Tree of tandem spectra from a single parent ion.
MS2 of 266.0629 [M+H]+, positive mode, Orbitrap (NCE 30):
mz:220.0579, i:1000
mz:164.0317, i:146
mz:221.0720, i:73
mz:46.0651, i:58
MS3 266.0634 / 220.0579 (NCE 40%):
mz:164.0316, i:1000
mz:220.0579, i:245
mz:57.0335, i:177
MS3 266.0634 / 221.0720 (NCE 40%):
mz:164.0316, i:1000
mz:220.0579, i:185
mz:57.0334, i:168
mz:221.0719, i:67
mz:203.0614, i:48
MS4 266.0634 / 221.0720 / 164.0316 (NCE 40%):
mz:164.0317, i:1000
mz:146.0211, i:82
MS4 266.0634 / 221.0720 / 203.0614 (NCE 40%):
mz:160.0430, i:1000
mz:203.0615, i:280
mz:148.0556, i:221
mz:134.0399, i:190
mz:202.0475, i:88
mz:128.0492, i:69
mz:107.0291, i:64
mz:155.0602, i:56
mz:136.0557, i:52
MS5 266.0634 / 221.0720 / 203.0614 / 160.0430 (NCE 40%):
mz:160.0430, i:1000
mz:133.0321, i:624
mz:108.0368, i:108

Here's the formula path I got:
C10H11F3NO4+, minus CH2O2 gives C9H9F3NO2+
Q: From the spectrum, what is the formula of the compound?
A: C10H10F3NO4
Q: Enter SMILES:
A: CC(O)(Cn1cc(C(F)(F)F)ccc1=O)C(=O)O
